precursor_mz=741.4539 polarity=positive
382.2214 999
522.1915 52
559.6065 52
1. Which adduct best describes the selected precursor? [2M+Na]+
2. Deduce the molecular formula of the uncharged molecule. C19H29N5O2
3. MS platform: Bruker timsTOF Pro 2
4. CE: 60 eV
5. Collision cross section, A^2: 265.8
